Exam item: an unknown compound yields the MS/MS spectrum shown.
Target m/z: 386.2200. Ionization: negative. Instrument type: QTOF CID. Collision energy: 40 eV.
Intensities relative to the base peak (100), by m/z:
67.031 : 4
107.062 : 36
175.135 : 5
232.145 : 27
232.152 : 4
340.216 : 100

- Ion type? [M+HCOO]-
- Write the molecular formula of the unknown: C19H27N5O
- What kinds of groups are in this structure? amide, aniline nitrogen, pyridine, piperidine, imidazole
- Structure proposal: Cc1ccc(N2CCC(C(=O)NCC(C)Cn3ccnc3)CC2)nc1
